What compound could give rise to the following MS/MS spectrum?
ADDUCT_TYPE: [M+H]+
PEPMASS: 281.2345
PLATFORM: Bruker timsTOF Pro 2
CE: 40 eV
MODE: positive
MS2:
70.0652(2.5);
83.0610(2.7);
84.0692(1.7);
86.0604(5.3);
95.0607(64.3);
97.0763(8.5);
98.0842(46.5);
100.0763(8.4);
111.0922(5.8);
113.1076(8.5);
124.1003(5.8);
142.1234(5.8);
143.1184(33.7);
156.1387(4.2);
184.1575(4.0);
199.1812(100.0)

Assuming [M+H]+, what neutral mass results? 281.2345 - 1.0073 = 280.2272 Da.
Mass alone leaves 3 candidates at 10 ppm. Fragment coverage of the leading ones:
C12H29FN4O2 -0.8 ppm, 0%
C15H28N4O +3.3 ppm, 100%
C8H25FN10 +8.8 ppm, 21%
Second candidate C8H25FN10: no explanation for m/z 199.1812. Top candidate C15H28N4O: C11H23N2O+.
Final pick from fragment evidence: C15H28N4O, at +3.3 ppm, RDBE 4.
MS2 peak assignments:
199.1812 C11H23N2O+, loss of C4H6N2
143.1184 C7H15N2O+, loss of C8H14N2
113.1076 C6H13N2+, loss of C9H16N2O
100.0763 C5H10NO+, loss of C10H19N3
98.0842 C5H10N2+, loss of C10H19N2O
97.0763 C5H9N2+, loss of C10H20N2O
95.0607 C5H7N2+, loss of C10H22N2O
This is 3,3-dimethyl-1-{4-[(1-methyl-1H-imidazol-2-yl)methyl]piperazin-1-yl}butan-2-ol (C15H28N4O): C1CN(CC(O)C(C)(C)C)CCN1Cc1nccn1C
